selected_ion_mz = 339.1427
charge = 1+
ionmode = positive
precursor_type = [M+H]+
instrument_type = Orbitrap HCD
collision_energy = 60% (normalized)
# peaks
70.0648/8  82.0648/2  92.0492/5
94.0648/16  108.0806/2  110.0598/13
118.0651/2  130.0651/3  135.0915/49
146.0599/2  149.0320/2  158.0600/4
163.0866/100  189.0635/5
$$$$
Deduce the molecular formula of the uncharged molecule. C16H17F3N4O. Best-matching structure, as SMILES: Cc1cccc(N(C)C(=O)Cn2nc(C(F)(F)F)c3c2CCC3)n1.
